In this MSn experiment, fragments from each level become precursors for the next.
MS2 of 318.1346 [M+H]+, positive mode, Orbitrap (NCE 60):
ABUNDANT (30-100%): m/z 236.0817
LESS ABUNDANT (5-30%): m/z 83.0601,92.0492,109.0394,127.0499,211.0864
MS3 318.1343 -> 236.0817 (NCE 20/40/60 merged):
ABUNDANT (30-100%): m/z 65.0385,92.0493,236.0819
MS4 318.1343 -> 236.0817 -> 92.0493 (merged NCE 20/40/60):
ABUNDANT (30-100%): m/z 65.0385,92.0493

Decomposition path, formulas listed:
C18H16N5O+ -(C4H6N2)-> C14H10N3O+ -(C8H4N2O)-> C6H6N+
formula: C18H15N5O
smiles: Cn1ccc(C(=O)Nc2ccc(-c3nc4ccccc4[nH]3)cc2)n1
